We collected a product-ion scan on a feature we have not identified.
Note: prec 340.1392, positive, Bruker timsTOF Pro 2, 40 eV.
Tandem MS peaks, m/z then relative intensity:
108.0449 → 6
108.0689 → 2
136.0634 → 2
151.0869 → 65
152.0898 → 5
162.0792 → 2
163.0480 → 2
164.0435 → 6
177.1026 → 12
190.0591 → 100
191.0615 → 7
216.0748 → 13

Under [M+H]+, neutral M equals 340.1392 - 1.0073 = 339.1319 Da.
Elemental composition C15H16F3N5O (+3.6 ppm, RDBE 9), picked from 47 formulas within 10 ppm.
Annotated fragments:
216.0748 C9H9F3N3+, loss of C6H8N2O
190.0591 C7H7F3N3+, loss of C8H10N2O
177.1026 C10H13N2O+, loss of C5H4F3N3
164.0435 C5H5F3N3+, loss of C10H12N2O
151.0869 C8H11N2O+, loss of C7H6F3N3
108.0449 C6H6NO+, loss of C9H11F3N4
Which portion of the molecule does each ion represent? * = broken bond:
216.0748 *CCN(CC*)c1ccc(C(F)(F)F)nn1
177.1026 *CCN(CC*)c1cc(OC)ccn1
164.0435 *N(*)c1ccc(C(F)(F)F)nn1
108.0449 *c1cc(OC)ccn1
The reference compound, C1CN(c2cc(OC)ccn2)CCN1c1ccc(C(F)(F)F)nn1, has the formula C15H16F3N5O.
Caveat: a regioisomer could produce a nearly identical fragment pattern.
